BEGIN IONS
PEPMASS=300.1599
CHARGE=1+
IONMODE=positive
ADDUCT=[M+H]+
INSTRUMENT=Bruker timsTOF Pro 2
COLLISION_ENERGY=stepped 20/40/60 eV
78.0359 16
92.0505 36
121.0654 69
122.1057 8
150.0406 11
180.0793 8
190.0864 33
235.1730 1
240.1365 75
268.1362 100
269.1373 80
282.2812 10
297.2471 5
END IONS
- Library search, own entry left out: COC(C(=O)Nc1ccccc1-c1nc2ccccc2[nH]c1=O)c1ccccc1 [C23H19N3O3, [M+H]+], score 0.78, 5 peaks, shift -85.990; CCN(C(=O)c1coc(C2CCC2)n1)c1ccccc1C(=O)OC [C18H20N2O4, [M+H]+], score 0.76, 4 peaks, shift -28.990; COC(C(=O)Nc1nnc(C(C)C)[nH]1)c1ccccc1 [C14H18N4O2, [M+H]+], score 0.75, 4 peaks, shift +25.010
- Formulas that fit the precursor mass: C18H21NO3 (+1.6 ppm), C8H19F2N7O3 (+2.9 ppm), C12H22N5O2P (+5.1 ppm), C11H18FN7O2 (+6.8 ppm); 26 CHNOPSFCl formulas within 10 ppm
- Neutral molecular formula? C18H21NO3
- SMILES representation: c1ccc(C(OC)C(=O)Nc2ccccc2OCCC)cc1
- Record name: 2-methoxy-2-phenyl-N-(2-propoxyphenyl)acetamide
